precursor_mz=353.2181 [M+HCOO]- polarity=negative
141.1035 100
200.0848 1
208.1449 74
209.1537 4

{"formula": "C16H28N4O2", "groups": "amide, nitrile, urea, piperidine", "smiles": "CC(C)CNC(=O)N1CCCC(CC(=O)NCC(C)C#N)C1", "instrument": "Bruker timsTOF Pro 2", "collision_energy": "40 eV", "ccs": "186.3"}
